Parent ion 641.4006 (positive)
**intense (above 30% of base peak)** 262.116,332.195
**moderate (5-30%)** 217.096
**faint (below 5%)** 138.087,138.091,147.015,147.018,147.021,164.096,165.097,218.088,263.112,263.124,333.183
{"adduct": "[2M+Na]+", "formula": "C16H27N3O3", "precursor_ion": "C32H54N6NaO6+", "smiles": "CCC(CC)c1cc(CNC(=O)N2CCC(CO)CC2)on1", "instrument": "Bruker timsTOF Pro 2", "collision_energy": "60 eV", "ccs": "255.9"}
